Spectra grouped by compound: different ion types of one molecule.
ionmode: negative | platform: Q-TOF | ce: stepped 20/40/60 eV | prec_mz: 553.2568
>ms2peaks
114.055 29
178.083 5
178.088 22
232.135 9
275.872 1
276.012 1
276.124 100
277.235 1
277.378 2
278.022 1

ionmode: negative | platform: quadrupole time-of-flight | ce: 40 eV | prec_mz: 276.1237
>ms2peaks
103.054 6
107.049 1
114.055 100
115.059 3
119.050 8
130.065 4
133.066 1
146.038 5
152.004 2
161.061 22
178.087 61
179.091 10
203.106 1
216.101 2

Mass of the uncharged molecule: 277.1320 from 553.2568 as [2M-H]-; 277.1310 from 276.1237 as [M-H]-.
{"formula": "C15H19NO4", "fragments": "from the [M-H]- precursor, 178.087 C10H12NO2-, 161.061 C10H9O2-, 119.050 C8H7O-, 114.055 C5H8NO2-, 103.054 C8H7-", "smiles": "COc1cccc(CCC(=O)N2CCC(C(=O)O)C2)c1"}
